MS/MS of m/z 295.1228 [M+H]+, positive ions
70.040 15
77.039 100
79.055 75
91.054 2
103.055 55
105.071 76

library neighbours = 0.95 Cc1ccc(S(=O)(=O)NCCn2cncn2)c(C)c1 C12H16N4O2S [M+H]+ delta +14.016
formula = C13H18N4O2S
fragments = 105.071 C8H9+, 103.055 C8H7+, 77.039 C6H5+, 70.040 C2H4N3+
rdbe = 7
smiles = Cc1ccc(S(=O)(=O)NC(C)Cn2cncn2)c(C)c1
instrument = Bruker timsTOF Pro 2
collision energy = 60 eV
ccs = 166.3
